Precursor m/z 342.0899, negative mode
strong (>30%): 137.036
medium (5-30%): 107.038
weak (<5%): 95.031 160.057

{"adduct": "[M-H]-", "candidate_formulas": "C17H14FN3O4 (+1.0 ppm), C12H17F4N3O2S (-1.7 ppm), C11H16F3N3O6 (-5.7 ppm), C10H17N9OS2 (-7.5 ppm), C10H19FN3O7P (+7.9 ppm); 80 CHNOPSFCl formulas within 10 ppm", "formula": "C17H14FN3O4", "fragments": "137.036 C6H5N2O2-, 95.031 C6H4F-", "smiles": "O=C(Nc1cccc([N+](=O)[O-])c1)C(=O)NC1(c2cccc(F)c2)CC1", "instrument": "Bruker timsTOF Pro 2", "collision_energy": "40 eV", "ccs": "185.4"}
